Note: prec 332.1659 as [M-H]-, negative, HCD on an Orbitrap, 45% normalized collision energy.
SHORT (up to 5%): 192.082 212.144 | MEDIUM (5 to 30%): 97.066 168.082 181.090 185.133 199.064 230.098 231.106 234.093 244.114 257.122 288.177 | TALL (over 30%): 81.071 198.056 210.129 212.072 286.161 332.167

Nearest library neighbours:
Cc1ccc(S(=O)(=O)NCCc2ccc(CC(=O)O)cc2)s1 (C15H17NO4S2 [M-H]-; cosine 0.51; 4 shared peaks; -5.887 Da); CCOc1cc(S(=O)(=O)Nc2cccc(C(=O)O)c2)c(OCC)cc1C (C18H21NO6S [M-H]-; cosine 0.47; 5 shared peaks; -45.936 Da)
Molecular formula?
C22H23NO2
What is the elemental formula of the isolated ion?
C22H22NO2-
Which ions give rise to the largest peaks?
288.177 C21H22N-; 286.161 C21H20N-; 212.072 C13H10NO2-; 210.129 C15H16N-; 198.056 C12H8NO2-
Calculate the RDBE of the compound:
12
Functional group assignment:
benzene ring, pyridine
Give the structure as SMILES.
n1(Cc2ccccc2)c(-c2ccccc2)cc(O)c(CCCC)c1=O
